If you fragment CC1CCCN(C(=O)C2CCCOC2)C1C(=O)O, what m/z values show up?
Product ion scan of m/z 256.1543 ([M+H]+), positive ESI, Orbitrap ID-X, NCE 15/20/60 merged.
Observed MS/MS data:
(41.0385 4), (43.0177 10), (57.0697 15), (67.0539 21), (70.0648 5), (85.0645 10), (98.0961 96), (113.0595 7), (144.1018 100), (210.1489 9), (238.1440 10), (256.1544 92)
